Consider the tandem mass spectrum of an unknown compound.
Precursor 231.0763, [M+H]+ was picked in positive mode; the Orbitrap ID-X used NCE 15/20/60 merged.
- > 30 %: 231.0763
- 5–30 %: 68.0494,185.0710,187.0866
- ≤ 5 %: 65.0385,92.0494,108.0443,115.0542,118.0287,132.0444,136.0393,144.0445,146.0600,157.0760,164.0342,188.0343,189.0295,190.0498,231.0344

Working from [M+H]+: M = 231.0763 - 1.0073 = 230.0690 Da.
At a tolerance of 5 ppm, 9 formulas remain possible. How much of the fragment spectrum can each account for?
C10H12F2N2S +0.4 ppm, 36%
C12H10N2O3 -0.5 ppm, 100%
C6H11N6O2P +4.0 ppm, 53%
C5H16ClN4O2P -4.0 ppm, 28%
On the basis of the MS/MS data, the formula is C12H10N2O3 (-0.5 ppm; 9 rings and double bonds).
Explained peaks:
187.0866 C11H11N2O+, loss of carbon dioxide (CO2)
185.0710 C11H9N2O+, loss of formic acid (or H2O + CO) (CH2O2)
157.0760 C10H9N2+, loss of C2H2O3
Assigned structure O=C(O)c1ccc2c(=O)n3c(nc2c1)CCC3; molecular formula C12H10N2O3.
